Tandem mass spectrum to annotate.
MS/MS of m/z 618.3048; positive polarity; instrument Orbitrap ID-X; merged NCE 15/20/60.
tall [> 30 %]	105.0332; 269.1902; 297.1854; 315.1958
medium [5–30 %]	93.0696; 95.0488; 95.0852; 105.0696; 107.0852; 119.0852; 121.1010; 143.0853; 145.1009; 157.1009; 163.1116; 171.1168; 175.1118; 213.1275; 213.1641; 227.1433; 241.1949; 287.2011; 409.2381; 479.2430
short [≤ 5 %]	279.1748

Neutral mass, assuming [M+NH4]+: 618.3048 - 18.0338 = 600.2710 Da.
For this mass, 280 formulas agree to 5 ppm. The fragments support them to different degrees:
C37H41FO4S 0.0 ppm, 100%
C31H40F4O7 -0.1 ppm, 100%
C36H40O8 -2.2 ppm, 100%
Coverage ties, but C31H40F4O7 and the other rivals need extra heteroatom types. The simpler C36H40O8 is right (-2.2 ppm; RDBE 17).
Observed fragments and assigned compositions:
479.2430 C29H35O6+, loss of C7H9NO2
315.1958 C20H27O3+, loss of C16H17NO5
297.1854 C20H25O2+, loss of C16H19NO6
121.1010 C9H13+, loss of C27H31NO8
119.0852 C9H11+, loss of C27H33NO8
105.0696 C8H9+, loss of C28H35NO8
105.0332 C7H5O+, loss of C29H39NO7; benzoyl
In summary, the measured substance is CC(=O)OC12CC(C)C(OC(=O)c3ccccc3)C1C=C(C)C(OC(=O)c1ccccc1)CC(=O)C(C)(C)C=CC(C)C2=O, of composition C36H40O8.
